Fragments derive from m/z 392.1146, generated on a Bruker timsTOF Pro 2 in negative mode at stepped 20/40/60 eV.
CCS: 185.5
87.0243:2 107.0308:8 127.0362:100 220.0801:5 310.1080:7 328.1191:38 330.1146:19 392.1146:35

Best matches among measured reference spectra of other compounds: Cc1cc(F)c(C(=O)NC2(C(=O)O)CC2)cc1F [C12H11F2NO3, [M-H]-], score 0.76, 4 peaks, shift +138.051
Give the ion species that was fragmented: [M-H]-
Empirical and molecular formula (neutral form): C20H21F2NO3S
Annotated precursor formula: C20H20F2NO3S-
Exercise: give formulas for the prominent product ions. 330.1146 C19H18F2NS-, 310.1080 C16H18F2NOS-, 127.0362 C7H5F2-
Calculate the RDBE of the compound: 10
Propose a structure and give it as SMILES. c1c(F)ccc(CC2(O)CC3CCC(C2)N3Cc2ccsc2C(=O)O)c1F
